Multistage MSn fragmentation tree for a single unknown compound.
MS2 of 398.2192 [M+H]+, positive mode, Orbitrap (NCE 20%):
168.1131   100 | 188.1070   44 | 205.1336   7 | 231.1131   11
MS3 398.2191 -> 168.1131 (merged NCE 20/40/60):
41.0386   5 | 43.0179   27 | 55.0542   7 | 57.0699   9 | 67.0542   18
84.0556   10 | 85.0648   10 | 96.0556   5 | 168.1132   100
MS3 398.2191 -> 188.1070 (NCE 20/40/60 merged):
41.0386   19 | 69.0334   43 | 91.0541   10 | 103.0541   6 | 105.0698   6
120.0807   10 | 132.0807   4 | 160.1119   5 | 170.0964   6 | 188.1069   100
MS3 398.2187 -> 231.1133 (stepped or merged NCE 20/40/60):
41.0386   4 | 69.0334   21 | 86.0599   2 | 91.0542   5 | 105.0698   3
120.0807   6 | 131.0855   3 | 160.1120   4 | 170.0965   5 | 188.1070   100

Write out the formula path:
C21H28N5O3+ -(C13H14N2O2)-> C8H14N3O+
C21H28N5O3+ -(C9H14N4O2)-> C12H14NO+
C21H28N5O3+ -(C8H13N3O)-> C13H15N2O2+
Formula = C21H27N5O3
Smiles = c1(NC(=O)NC(CN2CCCC2=O)c2ccccc2)cnn(CC2CCCO2)c1
